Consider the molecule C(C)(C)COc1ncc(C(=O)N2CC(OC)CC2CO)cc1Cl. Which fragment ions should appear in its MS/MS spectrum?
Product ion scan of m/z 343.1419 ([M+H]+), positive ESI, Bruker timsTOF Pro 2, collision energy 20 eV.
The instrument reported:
343.1424  100 C16H24ClN2O4+
114.0917  67 C6H12NO+
212.0481  60 C10H11ClNO2+
155.9854  56 C6H3ClNO2+
287.0798  9 C12H16ClN2O4+
82.0653  8 C5H8N+
